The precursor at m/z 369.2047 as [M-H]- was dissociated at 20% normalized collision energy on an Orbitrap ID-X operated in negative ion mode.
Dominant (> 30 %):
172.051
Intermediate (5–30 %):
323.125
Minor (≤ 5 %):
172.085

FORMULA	C19H26N6O2
SMILES	CCN1CCN(C2CCN(C(=O)Nc3ccc(C)c4cn[nH]c34)CC2)C1=O
